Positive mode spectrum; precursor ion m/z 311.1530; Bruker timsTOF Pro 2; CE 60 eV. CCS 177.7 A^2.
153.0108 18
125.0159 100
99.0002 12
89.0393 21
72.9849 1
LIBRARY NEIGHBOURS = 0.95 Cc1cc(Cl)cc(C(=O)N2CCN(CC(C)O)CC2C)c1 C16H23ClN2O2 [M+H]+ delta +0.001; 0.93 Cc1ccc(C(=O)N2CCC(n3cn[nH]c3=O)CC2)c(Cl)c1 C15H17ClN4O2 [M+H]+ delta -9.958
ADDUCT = [M+H]+
FORMULA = C16H23ClN2O2
GROUPS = amide; alcohol; tertiary amine; benzene ring; piperazine; aryl chloride
SMILES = Cc1cc(Cl)ccc1C(=O)N1CCN(CC(C)O)CC1C
